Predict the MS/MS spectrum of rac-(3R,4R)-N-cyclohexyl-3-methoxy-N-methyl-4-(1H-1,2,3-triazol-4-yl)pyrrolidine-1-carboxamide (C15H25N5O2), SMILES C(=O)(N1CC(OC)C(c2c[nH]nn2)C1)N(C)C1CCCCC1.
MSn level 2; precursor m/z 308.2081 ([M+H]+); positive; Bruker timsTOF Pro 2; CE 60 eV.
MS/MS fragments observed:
83.0860:100 80.0501:84 96.0553:63 100.0403:50 94.0661:44 92.0491:36 81.0574:31 82.0657:24 84.0953:23 97.0764:23 90.0348:21 96.0452:21 81.0701:20 92.0431:19 108.0570:18 83.0376:18 83.0618:17 94.0752:16 93.0571:15 96.0820:14
Ion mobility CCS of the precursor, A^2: 259.0
